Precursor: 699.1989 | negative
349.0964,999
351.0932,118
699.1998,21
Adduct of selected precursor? [2M-H]-. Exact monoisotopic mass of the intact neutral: 350.1033. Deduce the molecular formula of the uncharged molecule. C17H19ClN2O4. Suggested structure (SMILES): O=C(O)CC1(NCc2cc(-c3ccc(Cl)cc3)no2)CCOCC1. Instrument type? Bruker timsTOF Pro 2. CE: 20 eV. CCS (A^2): 256.5.
